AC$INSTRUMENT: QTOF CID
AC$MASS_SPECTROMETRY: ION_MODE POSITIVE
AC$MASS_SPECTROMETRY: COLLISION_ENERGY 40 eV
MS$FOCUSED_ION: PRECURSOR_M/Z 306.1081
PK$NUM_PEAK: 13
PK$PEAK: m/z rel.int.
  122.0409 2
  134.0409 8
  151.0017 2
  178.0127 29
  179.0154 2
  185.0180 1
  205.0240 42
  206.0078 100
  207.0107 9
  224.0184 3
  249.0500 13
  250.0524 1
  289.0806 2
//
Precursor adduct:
[M+H]+
Monoisotopic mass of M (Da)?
305.0998
What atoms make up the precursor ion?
C15H17FN3OS+
Annotate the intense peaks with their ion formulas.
206.0078 C10H5FNOS+, 205.0240 C10H6FN2S+, 178.0127 C9H5FNS+
Calculated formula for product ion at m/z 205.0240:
C10H6FN2S+
Which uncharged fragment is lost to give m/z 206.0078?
C5H12N2
Formula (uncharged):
C15H16FN3OS
Ring/double-bond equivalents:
9
Functional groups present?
amide, secondary amine, benzene ring, piperazine, thiazole, aryl fluoride
Structure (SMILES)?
CC1CN(C(=O)c2csc(-c3ccccc3F)n2)CCN1
